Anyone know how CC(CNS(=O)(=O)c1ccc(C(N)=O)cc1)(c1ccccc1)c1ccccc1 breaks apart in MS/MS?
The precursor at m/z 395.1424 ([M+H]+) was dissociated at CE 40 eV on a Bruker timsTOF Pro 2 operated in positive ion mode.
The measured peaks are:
91.0547 | 100; 117.0702 | 54; 115.0546 | 13; 120.0443 | 12; 167.0855 | 7; 195.1166 | 6; 184.0045 | 5; 184.0087 | 3; 132.0838 | 3; 133.0894 | 3; 201.0309 | 2
